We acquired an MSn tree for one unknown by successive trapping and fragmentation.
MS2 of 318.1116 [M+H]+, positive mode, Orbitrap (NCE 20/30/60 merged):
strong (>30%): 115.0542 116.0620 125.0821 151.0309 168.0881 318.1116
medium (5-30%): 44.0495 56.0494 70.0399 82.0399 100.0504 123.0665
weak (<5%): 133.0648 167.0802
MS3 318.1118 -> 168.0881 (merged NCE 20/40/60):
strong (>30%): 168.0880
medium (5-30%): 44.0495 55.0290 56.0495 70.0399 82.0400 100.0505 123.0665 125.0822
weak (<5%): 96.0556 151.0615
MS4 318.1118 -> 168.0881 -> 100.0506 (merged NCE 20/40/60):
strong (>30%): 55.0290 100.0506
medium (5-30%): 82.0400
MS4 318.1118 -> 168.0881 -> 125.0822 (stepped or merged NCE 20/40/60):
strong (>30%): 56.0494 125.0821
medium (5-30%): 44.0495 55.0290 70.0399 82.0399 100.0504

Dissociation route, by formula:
C15H17ClN5O+ -(C9H7Cl)-> C6H10N5O+ -(CHNO)-> C5H9N4+
Candidate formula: C15H16ClN5O
Top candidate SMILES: O=C(NC1CCc2c(Cl)cccc21)N1CCn2cnnc2C1
